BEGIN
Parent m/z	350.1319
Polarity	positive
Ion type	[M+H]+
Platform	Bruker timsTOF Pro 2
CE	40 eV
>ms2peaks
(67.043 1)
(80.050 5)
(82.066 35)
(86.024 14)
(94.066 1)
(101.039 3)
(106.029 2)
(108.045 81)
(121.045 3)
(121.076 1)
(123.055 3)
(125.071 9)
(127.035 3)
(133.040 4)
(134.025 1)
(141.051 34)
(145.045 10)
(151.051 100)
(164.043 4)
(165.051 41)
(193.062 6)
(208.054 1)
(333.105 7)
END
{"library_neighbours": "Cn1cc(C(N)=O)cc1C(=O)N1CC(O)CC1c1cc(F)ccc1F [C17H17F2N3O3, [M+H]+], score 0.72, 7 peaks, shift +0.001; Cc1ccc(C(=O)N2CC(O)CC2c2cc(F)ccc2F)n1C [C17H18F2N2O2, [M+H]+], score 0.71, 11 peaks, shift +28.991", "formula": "C17H17F2N3O3", "groups": "amide; alcohol; benzene ring; pyrrolidine; aryl fluoride", "smiles": "c1c(C(N)=O)cc(C(=O)N2CC(O)CC2c2ccc(F)c(F)c2)n1C"}
